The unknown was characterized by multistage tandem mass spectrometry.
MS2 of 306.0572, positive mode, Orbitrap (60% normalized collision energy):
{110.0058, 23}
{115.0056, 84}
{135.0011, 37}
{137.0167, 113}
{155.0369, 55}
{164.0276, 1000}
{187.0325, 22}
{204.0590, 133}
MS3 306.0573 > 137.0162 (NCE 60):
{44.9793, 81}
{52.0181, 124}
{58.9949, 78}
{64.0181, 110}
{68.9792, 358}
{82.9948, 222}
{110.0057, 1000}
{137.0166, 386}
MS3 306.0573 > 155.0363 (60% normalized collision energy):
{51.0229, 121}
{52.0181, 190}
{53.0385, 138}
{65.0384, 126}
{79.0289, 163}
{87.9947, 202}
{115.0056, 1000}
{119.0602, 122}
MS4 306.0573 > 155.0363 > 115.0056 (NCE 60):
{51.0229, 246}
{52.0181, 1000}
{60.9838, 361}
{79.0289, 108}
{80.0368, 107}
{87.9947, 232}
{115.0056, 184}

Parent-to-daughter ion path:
C13H13ClN5S+ -(C7H8ClN3)-> C6H5N2S+
C13H13ClN5S+ -(C6H5N3S)-> C7H8ClN2+ -(C3H4)-> C4H4ClN2+
Q: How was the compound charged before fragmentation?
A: [M+H]+
Q: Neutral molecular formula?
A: C13H12ClN5S
Q: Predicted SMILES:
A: s1ccc2ncnc(N3CC(Cn4cc(Cl)cn4)C3)c12
